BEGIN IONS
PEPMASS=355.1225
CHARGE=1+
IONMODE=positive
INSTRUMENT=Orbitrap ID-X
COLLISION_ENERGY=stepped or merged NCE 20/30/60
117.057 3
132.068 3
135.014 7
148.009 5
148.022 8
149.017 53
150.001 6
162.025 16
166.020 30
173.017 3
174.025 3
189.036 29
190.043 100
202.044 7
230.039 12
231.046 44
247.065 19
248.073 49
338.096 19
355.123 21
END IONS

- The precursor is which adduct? [M+H]+
- Calculate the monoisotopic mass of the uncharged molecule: 354.1150
- From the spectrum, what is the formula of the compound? C18H18N4O2S
- Which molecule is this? A2ti-2
- What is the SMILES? c1ccc(OCc2nnc(SCC(N)=O)n2-c2ccccc2)c(C)c1
